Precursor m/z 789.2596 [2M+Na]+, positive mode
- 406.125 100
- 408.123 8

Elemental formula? C17H25N3O3S2. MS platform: Bruker timsTOF Pro 2. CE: 40 eV. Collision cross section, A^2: 269.9.
